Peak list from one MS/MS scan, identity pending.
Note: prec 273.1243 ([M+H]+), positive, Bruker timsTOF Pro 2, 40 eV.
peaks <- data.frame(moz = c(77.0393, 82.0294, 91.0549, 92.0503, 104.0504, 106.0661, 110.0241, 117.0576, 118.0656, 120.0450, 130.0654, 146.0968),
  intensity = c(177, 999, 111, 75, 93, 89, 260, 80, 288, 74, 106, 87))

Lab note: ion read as [M+H]+, so M = 273.1243 - 1.0073 = 272.1170 Da.
Within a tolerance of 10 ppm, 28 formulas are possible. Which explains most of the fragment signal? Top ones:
C12H17FN2O4 -0.8 ppm, 96%
C15H16N2O3 +3.4 ppm, 100%
C10H17ClN6O +6.6 ppm, 96%
C9H17N6O2P +7.2 ppm, 100%
C8H13FN8O2 +9.1 ppm, 100%
Coverage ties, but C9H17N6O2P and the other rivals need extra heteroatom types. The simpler C15H16N2O3 is right (+3.4 ppm; RDBE 9).
Here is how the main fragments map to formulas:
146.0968 C10H12N+, loss of C5H5NO3
130.0654 C9H8N+, loss of C6H9NO3
118.0656 C8H8N+, loss of C7H9NO3
117.0576 C8H7N+, loss of C7H10NO3
110.0241 C5H4NO2+, loss of C10H13NO
106.0661 C7H8N+, loss of C8H9NO3
104.0504 C7H6N+, loss of C8H11NO3
82.0294 C4H4NO+, loss of C11H13NO2
77.0393 C6H5+, loss of C9H12N2O3; phenyl
We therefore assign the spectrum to Cc1cc(C(=O)N(c2ccccc2)C2CCOC2)on1, a compound of formula C15H16N2O3.
